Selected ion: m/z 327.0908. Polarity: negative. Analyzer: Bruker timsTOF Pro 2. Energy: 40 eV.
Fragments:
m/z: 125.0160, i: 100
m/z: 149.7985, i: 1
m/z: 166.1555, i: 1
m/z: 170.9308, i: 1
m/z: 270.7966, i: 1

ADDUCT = [M-H]-
FORMULA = C18H17ClN2O2
PRECURSOR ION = C18H16ClN2O2-
SMILES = CN1C(=O)CCc2cc(NC(=O)Cc3ccc(Cl)cc3)ccc21
